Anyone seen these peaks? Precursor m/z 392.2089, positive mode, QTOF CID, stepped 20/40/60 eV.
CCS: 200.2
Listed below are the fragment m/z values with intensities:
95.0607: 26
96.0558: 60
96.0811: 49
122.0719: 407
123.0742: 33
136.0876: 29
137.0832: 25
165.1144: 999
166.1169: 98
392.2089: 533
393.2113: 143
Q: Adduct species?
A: [M+H]+
Q: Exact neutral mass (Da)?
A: 391.2008
Q: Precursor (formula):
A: C22H26N5O2+
Q: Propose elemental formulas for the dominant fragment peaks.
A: 165.1144 C8H13N4+; 122.0719 C6H8N3+; 96.0811 C6H10N+; 96.0558 C4H6N3+
Q: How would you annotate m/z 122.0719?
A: C6H8N3+
Q: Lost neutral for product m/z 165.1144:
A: C14H13NO2
Q: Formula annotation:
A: C22H25N5O2
Q: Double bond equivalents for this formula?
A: 13
Q: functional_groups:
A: amide; tertiary amine; benzene ring; piperidine
Q: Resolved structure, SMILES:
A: Cc1ccc(Oc2ccccc2NC(=O)CN2CCCC(c3nnc[nH]3)C2)cc1
